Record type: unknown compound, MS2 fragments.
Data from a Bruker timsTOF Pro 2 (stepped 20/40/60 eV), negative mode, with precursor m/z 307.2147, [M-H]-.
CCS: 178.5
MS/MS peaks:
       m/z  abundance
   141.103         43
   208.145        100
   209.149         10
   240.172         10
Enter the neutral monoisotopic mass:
308.2212
Fragment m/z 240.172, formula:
C12H22N3O2-
Elemental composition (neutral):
C16H28N4O2
Canonical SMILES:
CC(C)CNC(=O)N1CCCC(CC(=O)NCC(C)C#N)C1
